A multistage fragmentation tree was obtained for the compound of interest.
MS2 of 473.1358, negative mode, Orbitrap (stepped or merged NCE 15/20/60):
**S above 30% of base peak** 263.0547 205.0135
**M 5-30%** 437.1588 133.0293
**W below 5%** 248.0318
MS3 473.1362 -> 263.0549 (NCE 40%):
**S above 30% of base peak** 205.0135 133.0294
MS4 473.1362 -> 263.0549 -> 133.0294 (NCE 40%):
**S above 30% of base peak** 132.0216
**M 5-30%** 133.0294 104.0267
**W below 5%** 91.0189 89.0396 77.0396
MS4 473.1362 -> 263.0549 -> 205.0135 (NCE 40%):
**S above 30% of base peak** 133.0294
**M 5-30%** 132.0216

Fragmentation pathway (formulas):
C25H26ClO7- -(C12H15ClO)-> C13H11O6- -(C5H6O4)-> C8H5O2-
C25H26ClO7- -(C12H15ClO)-> C13H11O6- -(C3H6O)-> C10H5O5-
ADDUCT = [M+Cl]-
FORMULA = C25H26O7
CLASS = Lipids and lipid-like molecules > Fatty Acyls > Fatty acid esters
NP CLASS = Shikimates and Phenylpropanoids / Lignans / Neolignans
SMILES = COC(=O)C1(Cc2ccc(O)c(CC=C(C)C)c2)OC(=O)C(OC)=C1c1ccc(O)cc1
NAME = 2-O-methylbutyrolactone I
MAIN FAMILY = Trichocomaceae
